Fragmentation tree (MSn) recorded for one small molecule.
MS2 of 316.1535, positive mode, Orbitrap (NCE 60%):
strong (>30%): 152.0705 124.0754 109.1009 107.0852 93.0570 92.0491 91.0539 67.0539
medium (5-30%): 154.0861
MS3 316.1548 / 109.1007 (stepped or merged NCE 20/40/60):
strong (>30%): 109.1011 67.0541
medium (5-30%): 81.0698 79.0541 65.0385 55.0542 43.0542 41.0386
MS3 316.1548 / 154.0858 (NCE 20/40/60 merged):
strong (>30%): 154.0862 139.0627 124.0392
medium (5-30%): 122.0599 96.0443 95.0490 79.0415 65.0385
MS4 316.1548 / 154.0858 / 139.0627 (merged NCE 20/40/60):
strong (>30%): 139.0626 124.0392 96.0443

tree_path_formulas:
C18H22NO4+, minus C10H9NO4 gives C8H13+
C18H22NO4+, minus C10H10O2 gives C8H12NO2+, minus CH3 gives C7H9NO2+
1. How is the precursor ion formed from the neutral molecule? [M+H]+
2. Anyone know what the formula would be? C18H21NO4
3. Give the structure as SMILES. COc1ccc(N2C(=O)C3CC(C)=C(C)CC3C2=O)c(OC)c1
4. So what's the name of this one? 2-(2,4-dimethoxyphenyl)-5,6-dimethyl-3a,4,7,7a-tetrahydro-1H-isoindole-1,3(2H)-dione
